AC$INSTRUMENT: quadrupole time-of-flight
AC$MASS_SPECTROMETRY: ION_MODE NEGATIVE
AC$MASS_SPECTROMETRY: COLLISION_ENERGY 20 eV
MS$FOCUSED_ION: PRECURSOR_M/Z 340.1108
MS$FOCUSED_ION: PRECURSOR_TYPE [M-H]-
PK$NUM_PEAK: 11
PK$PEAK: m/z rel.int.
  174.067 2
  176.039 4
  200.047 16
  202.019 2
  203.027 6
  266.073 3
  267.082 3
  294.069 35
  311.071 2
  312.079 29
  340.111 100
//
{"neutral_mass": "341.1176", "fragments": "312.079 C16H11FN3O3-; 294.069 C16H9FN3O2-; 203.027 C10H4FN2O2-; 176.039 C9H5FN2O-", "formula": "C18H16FN3O3", "smiles": "CCOc1c(F)cccc1-c1nc(CC(=O)Nc2ccccc2)no1"}
